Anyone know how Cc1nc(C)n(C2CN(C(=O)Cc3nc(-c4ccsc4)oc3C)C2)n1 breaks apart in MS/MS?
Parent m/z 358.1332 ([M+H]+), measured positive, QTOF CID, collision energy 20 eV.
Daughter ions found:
high: 206.028 [C10H8NO2S+], 358.134 [C17H20N5O2S+]
mid: 153.114 [C7H13N4+]
low: 98.072 [C4H8N3+], 154.098, 178.033 [C9H8NOS+]
